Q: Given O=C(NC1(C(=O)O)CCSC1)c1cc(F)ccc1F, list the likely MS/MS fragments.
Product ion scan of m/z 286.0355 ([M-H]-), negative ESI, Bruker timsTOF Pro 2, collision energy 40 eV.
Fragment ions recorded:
strong (>30%): 113.021 [C6H3F2-]
medium (5-30%): 93.015 [C6H2F-] 196.058 [C10H8F2NO-]
weak (<5%): 176.051 [C10H7FNO-]
